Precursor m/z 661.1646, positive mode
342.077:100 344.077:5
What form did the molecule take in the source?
[2M+Na]+
Anyone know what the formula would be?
C16H17NO4S
MS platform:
Bruker timsTOF Pro 2
Which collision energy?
20 eV
Collision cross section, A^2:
252.3
